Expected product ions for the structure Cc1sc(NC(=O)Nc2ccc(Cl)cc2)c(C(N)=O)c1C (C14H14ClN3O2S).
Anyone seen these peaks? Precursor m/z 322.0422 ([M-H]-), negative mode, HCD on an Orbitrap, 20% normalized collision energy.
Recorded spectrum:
m/z = 126.038, 135.056, 169.043, 195.022
Intensity = 19, 37, 100, 5
ion = C6H8NS-, C7H7N2O-, C7H9N2OS-, -
